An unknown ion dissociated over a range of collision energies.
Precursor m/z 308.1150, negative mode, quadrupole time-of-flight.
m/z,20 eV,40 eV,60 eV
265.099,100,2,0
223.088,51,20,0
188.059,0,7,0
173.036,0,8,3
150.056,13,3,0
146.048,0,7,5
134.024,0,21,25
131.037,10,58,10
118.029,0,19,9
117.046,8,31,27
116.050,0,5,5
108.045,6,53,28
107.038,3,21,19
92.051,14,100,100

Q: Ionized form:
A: [M-H]-
Q: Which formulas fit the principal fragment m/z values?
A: 150.056 C8H8NO2-, 134.024 C7H4NO2-, 118.029 C7H4NO-, 108.045 C6H6NO-, 92.051 C6H6N-
Q: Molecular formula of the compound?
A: C16H15N5O2
Q: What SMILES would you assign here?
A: c1ccccc1-n1nnnc1COc1ccccc1NC(C)=O
